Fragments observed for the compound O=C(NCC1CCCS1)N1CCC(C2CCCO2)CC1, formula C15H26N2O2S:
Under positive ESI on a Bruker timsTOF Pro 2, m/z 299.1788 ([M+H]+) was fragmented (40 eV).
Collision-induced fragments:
# +++ (> 30 %)
101.0425 [C5H9S+],138.1283 [C9H16N+],156.1389 [C9H18NO+]
# ++ (5–30 %)
71.0497 [C4H7O+],79.0550 [C6H7+],82.0659 [C5H8N+],84.0814 [C5H10N+],93.0704 [C7H9+],95.0863 [C7H11+],96.0814 [C6H10N+],109.1016 [C8H13+],110.0972 [C7H12N+],136.1124 [C9H14N+],154.1234 [C9H16NO+],164.1079 [C10H14NO+],182.1180 [C10H16NO2+]
